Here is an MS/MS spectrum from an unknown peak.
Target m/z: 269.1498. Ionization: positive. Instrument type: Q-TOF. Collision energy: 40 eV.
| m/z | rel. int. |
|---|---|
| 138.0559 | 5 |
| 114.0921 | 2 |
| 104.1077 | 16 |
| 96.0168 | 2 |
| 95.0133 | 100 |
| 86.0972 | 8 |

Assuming [M+H]+, what neutral mass results? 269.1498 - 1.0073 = 268.1425 Da.
Q: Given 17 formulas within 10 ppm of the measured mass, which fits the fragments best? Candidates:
C13H20N2O4 +0.8 ppm, 100%
C10H21FN2O5 -3.5 ppm, 21%
C14H16N6 -4.2 ppm, 21%
C11H17FN6O -8.4 ppm, 100%
Tie-break: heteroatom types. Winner C13H20N2O4 (+0.8 ppm, RDBE 5); runner-up C11H17FN6O needs more element kinds.
Formulas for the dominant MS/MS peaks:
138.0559 C7H8NO2+, loss of C6H13NO2
104.1077 C5H14NO+, loss of C8H7NO3
95.0133 C5H3O2+, loss of C8H18N2O2
86.0972 C5H12N+, loss of C8H9NO4
Substructure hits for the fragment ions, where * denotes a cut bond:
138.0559 *C(C)NC(=O)c1ccoc1
104.1077 *N(CCC)CCO
95.0133 *C(=O)c1ccoc1
86.0972 *CCN(*)CCC
Structure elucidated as CCCN(CCO)C(=O)C(C)NC(=O)c1ccoc1; its formula is C13H20N2O4.
